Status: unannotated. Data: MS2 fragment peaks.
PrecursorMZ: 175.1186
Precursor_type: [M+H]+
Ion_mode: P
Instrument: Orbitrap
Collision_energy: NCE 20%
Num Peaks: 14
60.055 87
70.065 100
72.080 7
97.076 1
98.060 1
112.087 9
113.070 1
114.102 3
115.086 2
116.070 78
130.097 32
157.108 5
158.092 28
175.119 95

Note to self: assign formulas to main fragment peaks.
158.092 C6H12N3O2+, 157.108 C6H13N4O+, 130.097 C5H12N3O+, 116.070 C5H10NO2+, 112.087 C5H10N3+, 72.080 C4H10N+, 70.065 C4H8N+, 60.055 CH6N3+
Can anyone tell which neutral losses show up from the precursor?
H3N (ammonia) to 158.092, H2O (water) to 157.108
Chemical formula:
C6H14N4O2
Present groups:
carboxylic acid; primary amine; guanidine
Putative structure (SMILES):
NC(N)=NCCCC(N)C(=O)O
Known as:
Arginine
Which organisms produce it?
Caenorhabditis elegans, Streptomyces clavuligerus, Pinus ponderosa, Phaseolus vulgaris, among others
